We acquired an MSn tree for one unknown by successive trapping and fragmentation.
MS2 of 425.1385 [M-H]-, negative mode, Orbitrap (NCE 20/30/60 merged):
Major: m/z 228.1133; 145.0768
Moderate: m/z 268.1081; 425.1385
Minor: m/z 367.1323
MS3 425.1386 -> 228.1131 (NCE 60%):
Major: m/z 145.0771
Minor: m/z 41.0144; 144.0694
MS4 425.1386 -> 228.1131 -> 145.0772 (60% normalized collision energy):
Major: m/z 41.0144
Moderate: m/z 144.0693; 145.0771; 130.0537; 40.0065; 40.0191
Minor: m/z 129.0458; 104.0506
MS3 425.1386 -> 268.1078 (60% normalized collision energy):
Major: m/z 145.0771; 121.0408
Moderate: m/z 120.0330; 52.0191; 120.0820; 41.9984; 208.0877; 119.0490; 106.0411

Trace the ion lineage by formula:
C22H22ClN4O3- -(C7H8ClNO)-> C15H14N3O2-
Which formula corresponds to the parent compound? C22H23ClN4O3
Predicted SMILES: COc1ccc(NC(=O)Cn2c(Nc3cc(C)cc(C)c3)nc(C)cc2=O)cc1Cl
